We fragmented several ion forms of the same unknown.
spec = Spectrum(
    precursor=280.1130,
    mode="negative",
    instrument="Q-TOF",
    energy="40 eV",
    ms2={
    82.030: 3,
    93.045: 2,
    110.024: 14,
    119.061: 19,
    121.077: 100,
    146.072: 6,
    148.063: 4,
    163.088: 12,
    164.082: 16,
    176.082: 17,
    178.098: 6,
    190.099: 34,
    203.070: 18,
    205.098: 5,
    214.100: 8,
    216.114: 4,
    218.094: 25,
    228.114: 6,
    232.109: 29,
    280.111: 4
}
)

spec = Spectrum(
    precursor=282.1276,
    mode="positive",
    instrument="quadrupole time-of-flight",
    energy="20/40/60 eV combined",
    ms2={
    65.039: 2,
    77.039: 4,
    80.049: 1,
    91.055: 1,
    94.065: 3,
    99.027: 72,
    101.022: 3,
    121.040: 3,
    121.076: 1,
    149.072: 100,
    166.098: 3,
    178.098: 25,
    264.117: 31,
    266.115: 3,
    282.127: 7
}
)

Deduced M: 281.1203 from 280.1130 as [M-H]-; 281.1203 from 282.1276 as [M+H]+.
- Neutral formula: C13H19N3O2S
- Major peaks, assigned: from the [M+H]+ precursor, 264.117 C13H18N3OS+, 178.098 C9H12N3O+, 149.072 C8H9N2O+, 99.027 C5H7S+
- Propose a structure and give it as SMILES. O=C(NCC1(O)CCSC1)c1[nH]nc2c1CCCC2
